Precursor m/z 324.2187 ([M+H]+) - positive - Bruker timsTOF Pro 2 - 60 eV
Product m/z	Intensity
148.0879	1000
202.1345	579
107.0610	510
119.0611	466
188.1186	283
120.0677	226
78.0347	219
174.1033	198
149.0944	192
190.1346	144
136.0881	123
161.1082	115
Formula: C19H25N5
Smiles: Cc1cc(N2CCC(CNc3ccccn3)C2)nc(C2CCC2)n1
Name: N-{[1-(2-cyclobutyl-6-methylpyrimidin-4-yl)pyrrolidin-3-yl]methyl}pyridin-2-amine
